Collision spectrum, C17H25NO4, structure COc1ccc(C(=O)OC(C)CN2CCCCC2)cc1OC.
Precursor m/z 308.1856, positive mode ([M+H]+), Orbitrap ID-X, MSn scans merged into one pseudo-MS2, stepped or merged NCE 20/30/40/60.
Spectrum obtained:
Intermediate (5 to 30%):
165.054 308.185 223.096 69.070 66.046 41.039 70.065
Dominant (over 30%):
126.128
